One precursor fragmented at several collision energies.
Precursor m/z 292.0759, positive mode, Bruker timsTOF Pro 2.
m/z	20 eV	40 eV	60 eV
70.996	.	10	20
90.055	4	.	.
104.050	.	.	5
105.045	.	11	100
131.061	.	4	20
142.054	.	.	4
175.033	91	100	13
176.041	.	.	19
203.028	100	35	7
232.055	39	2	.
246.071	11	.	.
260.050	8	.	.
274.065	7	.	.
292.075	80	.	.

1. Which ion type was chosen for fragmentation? [M+H]+
2. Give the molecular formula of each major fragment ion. 246.071 C12H12N3OS+, 232.055 C11H10N3OS+, 203.028 C10H7N2OS+, 176.041 C9H8N2S+, 175.033 C9H7N2S+
3. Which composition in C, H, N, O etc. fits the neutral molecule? C13H13N3O3S
4. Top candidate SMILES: COC(=O)CNC(=O)Cc1csc(-c2cccnc2)n1
